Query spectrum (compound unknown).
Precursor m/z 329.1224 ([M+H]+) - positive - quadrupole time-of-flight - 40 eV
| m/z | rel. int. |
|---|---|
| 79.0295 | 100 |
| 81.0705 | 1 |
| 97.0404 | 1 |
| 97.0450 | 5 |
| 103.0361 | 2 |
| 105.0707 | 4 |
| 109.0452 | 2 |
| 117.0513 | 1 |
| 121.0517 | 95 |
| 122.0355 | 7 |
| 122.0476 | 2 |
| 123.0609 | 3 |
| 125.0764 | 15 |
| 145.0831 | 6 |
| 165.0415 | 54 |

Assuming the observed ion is [M+H]+, M is 329.1224 - 1.0073 = 328.1151 Da.
Of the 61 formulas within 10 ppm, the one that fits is C14H15F3N4O2 (+1.3 ppm, RDBE 8).
Consistent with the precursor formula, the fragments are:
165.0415 C6H5N4O2+, loss of C8H11F3
145.0831 C8H11F2+, loss of C6H5FN4O2
125.0764 C8H10F+, loss of C6H6F2N4O2
97.0450 C6H6F+, loss of C8H10F2N4O2
79.0295 C4H3N2+, loss of C10H13F3N2O2
Here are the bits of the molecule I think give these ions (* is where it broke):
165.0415 *n1c(-c2ncccn2)noc1=O
79.0295 *c1ncccn1
The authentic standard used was 3-(pyrimidin-2-yl)-4-{[4-(trifluoromethyl)cyclohexyl]methyl}-4,5-dihydro-1,2,4-oxadiazol-5-one, C14H15F3N4O2, SMILES O=c1onc(-c2ncccn2)n1CC1CCC(C(F)(F)F)CC1.
